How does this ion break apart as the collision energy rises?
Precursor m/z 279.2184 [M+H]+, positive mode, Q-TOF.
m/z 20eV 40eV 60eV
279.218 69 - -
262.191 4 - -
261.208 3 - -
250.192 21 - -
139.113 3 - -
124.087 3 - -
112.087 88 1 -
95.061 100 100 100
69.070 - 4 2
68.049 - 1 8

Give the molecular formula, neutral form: C15H26N4O. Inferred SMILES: Cn1cnc(CNC(=O)C(CN)C2CCCCCC2)c1.
